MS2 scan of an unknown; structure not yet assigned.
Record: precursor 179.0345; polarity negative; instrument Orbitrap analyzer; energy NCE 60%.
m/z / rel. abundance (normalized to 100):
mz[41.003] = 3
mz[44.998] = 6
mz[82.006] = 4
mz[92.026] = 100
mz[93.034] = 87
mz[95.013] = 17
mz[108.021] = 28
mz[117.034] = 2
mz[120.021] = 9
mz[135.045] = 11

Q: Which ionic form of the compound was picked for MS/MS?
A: [M-H]-
Q: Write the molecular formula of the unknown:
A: C9H8O4
Q: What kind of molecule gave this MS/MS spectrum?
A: Organooxygen compounds / Carbonyl compounds
Q: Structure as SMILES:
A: CC(=O)c1ccc(O)c(C(=O)O)c1
Q: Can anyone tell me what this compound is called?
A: 5-Acetylsalicylic acid
